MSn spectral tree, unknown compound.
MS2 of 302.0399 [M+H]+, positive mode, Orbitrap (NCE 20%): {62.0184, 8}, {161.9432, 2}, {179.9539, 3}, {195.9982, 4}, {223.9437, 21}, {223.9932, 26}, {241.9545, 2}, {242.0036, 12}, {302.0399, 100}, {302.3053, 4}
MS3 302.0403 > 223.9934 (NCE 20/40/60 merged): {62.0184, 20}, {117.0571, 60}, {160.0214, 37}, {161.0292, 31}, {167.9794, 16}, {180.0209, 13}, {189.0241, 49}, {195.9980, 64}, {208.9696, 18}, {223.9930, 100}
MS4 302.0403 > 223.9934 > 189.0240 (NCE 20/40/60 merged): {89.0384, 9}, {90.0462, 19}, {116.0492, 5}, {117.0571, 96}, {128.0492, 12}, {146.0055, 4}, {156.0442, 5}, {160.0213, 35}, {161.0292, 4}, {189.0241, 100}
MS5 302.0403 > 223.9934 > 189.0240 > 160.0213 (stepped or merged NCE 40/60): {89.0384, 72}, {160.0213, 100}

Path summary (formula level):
C16H13ClNOS+ -(C6H6)-> C10H7ClNOS+ -(Cl)-> C10H7NOS+ -(CHO)-> C9H6NS+
Formula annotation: C16H12ClNOS. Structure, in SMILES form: Cn1c(=O)c(Sc2ccccc2)c(Cl)c2ccccc21.
